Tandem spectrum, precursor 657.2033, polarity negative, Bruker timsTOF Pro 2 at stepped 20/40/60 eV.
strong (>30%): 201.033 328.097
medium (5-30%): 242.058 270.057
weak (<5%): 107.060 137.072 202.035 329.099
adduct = [2M-H]-
formula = C13H19N3O5S
smiles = C=C(C)CC(NS(=O)(=O)c1cnn(C2CCOC2)c1)C(=O)O
name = 4-methyl-2-[1-(oxolan-3-yl)-1H-pyrazole-4-sulfonamido]pent-4-enoic acid
